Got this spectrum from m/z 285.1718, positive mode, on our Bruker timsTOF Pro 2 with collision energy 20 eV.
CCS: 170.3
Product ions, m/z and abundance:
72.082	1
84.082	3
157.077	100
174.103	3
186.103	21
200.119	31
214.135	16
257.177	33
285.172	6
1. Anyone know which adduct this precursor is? [M+H]+
2. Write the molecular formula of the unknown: C16H20N4O
3. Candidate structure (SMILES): CC1C(=O)NCCCN1Cc1ccn(-c2ccccc2)n1
